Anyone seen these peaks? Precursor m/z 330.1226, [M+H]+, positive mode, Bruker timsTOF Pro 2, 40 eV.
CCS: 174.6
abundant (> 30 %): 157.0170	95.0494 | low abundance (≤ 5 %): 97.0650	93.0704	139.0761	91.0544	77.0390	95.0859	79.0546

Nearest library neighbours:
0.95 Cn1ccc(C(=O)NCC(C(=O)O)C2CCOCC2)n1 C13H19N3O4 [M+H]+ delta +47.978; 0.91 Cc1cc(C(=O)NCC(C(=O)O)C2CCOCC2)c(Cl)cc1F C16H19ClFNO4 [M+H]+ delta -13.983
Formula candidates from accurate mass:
C10H21F2N5OS2 (-0.7 ppm), C13H20FN5S2 (+2.8 ppm), C14H20ClN3O4 (+3.3 ppm), C15H15N5O4 (+8.9 ppm); 57 CHNOPSFCl formulas within 10 ppm
Chemical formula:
C14H20ClN3O4
Exercise: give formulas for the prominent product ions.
157.0170 C6H6ClN2O+, 139.0761 C8H11O2+, 97.0650 C6H9O+, 95.0494 C6H7O+, 93.0704 C7H9+
Number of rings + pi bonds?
6
What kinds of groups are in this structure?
carboxylic acid, amide, pyrazole, aryl chloride
In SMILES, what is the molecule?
Clc1c(C(=O)NCC(C(=O)O)C2CCOCC2)nn(C)c1C
